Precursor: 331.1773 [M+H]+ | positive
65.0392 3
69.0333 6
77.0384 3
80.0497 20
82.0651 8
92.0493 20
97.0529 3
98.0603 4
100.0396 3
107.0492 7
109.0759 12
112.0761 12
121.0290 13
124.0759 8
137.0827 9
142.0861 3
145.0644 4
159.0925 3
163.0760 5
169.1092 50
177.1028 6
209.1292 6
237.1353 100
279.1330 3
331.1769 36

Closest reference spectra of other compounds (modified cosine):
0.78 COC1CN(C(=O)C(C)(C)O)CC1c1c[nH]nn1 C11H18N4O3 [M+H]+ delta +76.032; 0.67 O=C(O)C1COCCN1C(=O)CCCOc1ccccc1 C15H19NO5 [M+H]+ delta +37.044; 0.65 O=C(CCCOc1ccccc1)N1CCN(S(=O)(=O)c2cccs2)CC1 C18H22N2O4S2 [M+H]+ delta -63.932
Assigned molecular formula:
C17H22N4O3
Substructures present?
amide; methoxy; benzene ring; pyrrolidine
What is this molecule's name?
1-[(3S,4S)-3-methoxy-4-(1H-1,2,3-triazol-4-yl)pyrrolidin-1-yl]-4-phenoxybutan-1-one
Elucidated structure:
COC1CN(C(=O)CCCOc2ccccc2)CC1c1c[nH]nn1
MS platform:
Bruker timsTOF Pro 2
Collision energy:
stepped 20/40/60 eV
CCS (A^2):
181.9
